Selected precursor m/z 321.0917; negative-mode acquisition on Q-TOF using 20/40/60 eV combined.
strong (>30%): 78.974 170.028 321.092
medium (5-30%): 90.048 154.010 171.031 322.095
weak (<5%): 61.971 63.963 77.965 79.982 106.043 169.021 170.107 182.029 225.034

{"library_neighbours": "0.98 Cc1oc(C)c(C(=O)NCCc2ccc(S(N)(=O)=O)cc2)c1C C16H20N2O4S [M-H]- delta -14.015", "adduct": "[M-H]-", "formula": "C15H18N2O4S", "smiles": "Cc1cc(C(=O)NCCc2ccc(S(N)(=O)=O)cc2)c(C)o1"}
